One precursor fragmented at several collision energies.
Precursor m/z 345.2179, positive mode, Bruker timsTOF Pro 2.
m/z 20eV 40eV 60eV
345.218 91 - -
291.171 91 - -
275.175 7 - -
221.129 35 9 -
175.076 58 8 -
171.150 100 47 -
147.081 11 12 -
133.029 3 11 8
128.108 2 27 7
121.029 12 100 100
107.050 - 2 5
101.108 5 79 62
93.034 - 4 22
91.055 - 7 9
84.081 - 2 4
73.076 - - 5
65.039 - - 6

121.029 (C7H5O2+) becomes the base peak at high energy, while 171.150 (C9H19N2O+) holds that role at low energy.
adduct: [M+H]+
fragments: 291.171 C16H23N2O3+, 221.129 C12H17N2O2+, 175.076 C11H11O2+, 171.150 C9H19N2O+, 147.081 C10H11O+, 133.029 C8H5O2+, 128.108 C7H14NO+, 121.029 C7H5O2+
formula: C20H28N2O3
smiles: C1(COc2ccccc2C(=O)N2CCCN(C(=O)C(C)C)CC2)CC1
